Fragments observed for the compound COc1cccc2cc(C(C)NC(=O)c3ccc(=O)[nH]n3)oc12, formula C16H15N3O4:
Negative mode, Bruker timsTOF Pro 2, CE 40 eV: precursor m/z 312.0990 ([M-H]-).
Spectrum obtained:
67.020 2
95.026 100
159.046 19
160.040 6
174.056 15
175.063 14
176.046 11
CCS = 182.2
